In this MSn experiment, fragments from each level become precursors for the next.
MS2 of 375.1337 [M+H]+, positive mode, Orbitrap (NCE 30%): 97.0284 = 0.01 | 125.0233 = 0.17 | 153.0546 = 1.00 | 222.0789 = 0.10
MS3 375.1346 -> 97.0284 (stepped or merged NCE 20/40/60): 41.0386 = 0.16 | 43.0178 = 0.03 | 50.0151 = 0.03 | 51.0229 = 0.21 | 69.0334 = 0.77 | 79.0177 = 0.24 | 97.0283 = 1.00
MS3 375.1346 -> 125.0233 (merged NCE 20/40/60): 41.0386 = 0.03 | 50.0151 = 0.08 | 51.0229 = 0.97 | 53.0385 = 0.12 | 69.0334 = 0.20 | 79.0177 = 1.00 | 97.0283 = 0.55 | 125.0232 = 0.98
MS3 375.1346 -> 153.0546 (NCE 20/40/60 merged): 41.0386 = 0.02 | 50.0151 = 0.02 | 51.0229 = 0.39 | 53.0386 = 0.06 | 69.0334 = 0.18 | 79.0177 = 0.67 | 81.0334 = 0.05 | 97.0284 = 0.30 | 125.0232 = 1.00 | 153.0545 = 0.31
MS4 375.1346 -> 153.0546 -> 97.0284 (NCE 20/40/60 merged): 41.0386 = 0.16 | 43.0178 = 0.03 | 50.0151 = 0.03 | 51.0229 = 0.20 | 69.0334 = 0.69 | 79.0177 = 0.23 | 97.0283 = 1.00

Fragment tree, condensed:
C22H19N2O4+ -(C17H14N2O2)-> C5H5O2+
C22H19N2O4+ -(C16H14N2O)-> C6H5O3+
C22H19N2O4+ -(C14H10N2O)-> C8H9O3+ -(C3H4O)-> C5H5O2+
Q: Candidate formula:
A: C22H18N2O4
Q: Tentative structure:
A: c1(C(=O)OCC)ccc(COc2ccc(-c3cnc4ccccc4n3)cc2)o1
